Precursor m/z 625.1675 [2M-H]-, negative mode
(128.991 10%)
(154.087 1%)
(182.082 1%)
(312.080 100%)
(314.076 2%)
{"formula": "C15H17ClFNO3", "smiles": "O=C(O)CCC1CCCN(C(=O)c2cc(Cl)ccc2F)C1", "name": "3-[1-(5-chloro-2-fluorobenzoyl)piperidin-3-yl]propanoic acid", "instrument": "Bruker timsTOF Pro 2", "collision_energy": "40 eV", "ccs": "232.3"}
